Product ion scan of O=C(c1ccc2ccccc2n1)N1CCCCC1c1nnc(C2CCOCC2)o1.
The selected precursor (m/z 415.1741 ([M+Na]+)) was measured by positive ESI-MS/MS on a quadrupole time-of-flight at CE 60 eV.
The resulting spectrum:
DOMINANT (30-100%):
128.047; 128.051 [C9H6N+]; 128.055
INTERMEDIATE (5-30%):
101.038; 192.087 [C8H13N2NaO2+]
MINOR (0-5%):
115.054; 141.114; 157.985
CCS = 205.9
